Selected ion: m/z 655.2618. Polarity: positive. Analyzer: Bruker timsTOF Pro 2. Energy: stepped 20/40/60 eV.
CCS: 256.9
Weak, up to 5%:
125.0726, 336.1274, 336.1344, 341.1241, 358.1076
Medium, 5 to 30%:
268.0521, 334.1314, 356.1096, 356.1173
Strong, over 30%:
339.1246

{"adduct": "[2M+Na]+", "neutral_mass": "316.1358", "formula": "C16H20N4OS", "fragments": "339.1246 C16H20N4NaOS+; 268.0521 C12H11N3NaOS+", "smiles": "C(=O)(Nc1nnc(C(C)(C)c2ccccc2)s1)N1CCCC1"}
